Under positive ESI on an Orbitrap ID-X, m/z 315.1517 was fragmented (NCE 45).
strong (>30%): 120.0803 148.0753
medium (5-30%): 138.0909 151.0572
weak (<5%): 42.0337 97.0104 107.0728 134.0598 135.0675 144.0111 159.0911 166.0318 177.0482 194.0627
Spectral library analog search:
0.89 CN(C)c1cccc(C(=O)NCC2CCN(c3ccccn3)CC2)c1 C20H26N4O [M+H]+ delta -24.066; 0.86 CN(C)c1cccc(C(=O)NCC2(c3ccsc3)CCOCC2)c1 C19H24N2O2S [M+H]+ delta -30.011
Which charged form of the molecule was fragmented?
[M+H]+
What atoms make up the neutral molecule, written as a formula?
C18H22N2OS
Fragmentation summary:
159.0911 C10H11N2+; 151.0572 C9H11S+; 148.0753 C9H10NO+; 120.0803 C8H10N+; 107.0728 C7H9N+
SMILES:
c1ccc(NC(=O)CN2CCC(c3cccs3)CC2)c(C)c1
